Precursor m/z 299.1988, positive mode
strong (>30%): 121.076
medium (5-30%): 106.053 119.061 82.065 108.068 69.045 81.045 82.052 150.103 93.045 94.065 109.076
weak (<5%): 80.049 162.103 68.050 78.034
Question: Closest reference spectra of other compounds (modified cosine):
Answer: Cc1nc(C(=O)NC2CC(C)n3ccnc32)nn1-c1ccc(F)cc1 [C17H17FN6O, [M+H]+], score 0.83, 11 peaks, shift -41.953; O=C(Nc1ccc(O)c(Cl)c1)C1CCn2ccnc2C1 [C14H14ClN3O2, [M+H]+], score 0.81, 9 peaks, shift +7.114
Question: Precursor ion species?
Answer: [M+H]+
Question: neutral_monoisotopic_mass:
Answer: 298.1906
Question: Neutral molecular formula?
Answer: C16H22N6
Question: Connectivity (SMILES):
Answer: c1c[nH]c(C2CCCN2Cc2nnc(C3CC3)n2C2CC2)n1
Question: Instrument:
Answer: Bruker timsTOF Pro 2
Question: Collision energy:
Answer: 60 eV
Question: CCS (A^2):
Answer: 173.0
